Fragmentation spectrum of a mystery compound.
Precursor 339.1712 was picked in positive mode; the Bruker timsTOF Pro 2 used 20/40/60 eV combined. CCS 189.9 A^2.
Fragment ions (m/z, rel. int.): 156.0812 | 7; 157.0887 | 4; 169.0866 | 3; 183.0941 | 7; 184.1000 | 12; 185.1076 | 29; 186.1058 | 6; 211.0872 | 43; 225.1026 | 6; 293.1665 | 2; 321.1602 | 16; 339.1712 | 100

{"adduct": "[M+H]+", "neutral_losses": "H2O (water) to 321.1602", "formula": "C20H22N2O3", "smiles": "Cc1ccc(-c2ccncc2)cc1NC(=O)CC1(C(=O)O)CCCC1"}
